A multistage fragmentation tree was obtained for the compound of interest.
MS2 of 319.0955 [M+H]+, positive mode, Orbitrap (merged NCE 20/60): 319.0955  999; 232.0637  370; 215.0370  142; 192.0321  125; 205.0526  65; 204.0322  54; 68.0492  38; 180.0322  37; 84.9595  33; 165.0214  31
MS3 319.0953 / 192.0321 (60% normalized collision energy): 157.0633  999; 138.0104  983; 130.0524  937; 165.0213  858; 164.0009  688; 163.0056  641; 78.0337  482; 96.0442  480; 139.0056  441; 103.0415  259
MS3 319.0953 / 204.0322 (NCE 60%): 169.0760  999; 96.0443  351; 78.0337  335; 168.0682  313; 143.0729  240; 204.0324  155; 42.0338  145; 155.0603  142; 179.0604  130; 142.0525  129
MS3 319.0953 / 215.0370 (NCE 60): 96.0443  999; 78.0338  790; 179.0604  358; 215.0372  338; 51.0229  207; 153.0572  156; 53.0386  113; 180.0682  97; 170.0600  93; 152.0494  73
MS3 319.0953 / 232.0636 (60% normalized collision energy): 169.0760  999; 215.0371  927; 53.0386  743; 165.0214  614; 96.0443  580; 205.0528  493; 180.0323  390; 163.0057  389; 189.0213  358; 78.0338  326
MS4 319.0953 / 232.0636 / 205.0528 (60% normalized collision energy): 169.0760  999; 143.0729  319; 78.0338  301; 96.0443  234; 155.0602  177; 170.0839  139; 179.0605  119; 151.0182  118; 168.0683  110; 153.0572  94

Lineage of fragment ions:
C15H16ClN4O2+, minus C6H9NO2 gives C9H7ClN3+
C15H16ClN4O2+, minus C5H9NO2 gives C10H7ClN3+
C15H16ClN4O2+, minus C3H8N2O2 gives C12H8ClN2+
C15H16ClN4O2+, minus C3H5NO2 gives C12H11ClN3+, minus CHN gives C11H10ClN2+
Based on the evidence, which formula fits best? C15H15ClN4O2
SMILES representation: O=C1OCCN1C1CCN(c2ncnc3ccc(Cl)cc23)C1
